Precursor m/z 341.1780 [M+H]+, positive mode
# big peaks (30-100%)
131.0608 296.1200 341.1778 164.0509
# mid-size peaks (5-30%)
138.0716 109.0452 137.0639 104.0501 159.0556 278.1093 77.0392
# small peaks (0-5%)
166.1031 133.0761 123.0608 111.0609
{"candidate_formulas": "C19H21FN4O (+2.3 ppm), C11H25FN6O3S (+4.2 ppm), C16H27F3O2S (+6.9 ppm); 42 CHNOPSFCl formulas within 10 ppm", "formula": "C19H21FN4O", "fragments": "296.1200 C17H15FN3O+, 164.0509 C9H7FNO+, 131.0608 C8H7N2+", "neutral_losses": "C2H7N (dimethylamine or ethylamine) to 296.1200", "diagnostic_ions": "109.0452 = fluorobenzyl", "groups": "amide, tertiary amine, benzene ring, pyrazole, aryl fluoride", "name": "N-({4-[(dimethylamino)methyl]-3-fluorophenyl}methyl)-2-(1H-indazol-3-yl)acetamide", "smiles": "CN(C)Cc1ccc(CNC(=O)Cc2n[nH]c3ccccc23)cc1F", "instrument": "Bruker timsTOF Pro 2", "collision_energy": "stepped 20/40/60 eV", "ccs": "172.3"}
